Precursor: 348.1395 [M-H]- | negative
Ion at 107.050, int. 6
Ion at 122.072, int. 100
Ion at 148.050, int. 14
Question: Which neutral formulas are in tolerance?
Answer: C10H23N9OS2 (+0.2 ppm), C17H23N3O3S (+2.2 ppm), C15H28NO4PS (-2.5 ppm), C9H22ClF2N7O3 (+7.7 ppm); 61 CHNOPSFCl formulas within 10 ppm
Question: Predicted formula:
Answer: C17H23N3O3S
Question: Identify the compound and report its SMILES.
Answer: O=C(CC1C=CCC1)Nc1cc(C2CC2)nn1C1CCS(=O)(=O)C1
Question: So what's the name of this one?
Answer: 2-(cyclopent-2-en-1-yl)-N-[3-cyclopropyl-1-(1,1-dioxo-1lambda6-thiolan-3-yl)-1H-pyrazol-5-yl]acetamide
Question: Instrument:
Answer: Bruker timsTOF Pro 2
Question: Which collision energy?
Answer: 60 eV
Question: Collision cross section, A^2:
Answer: 197.7
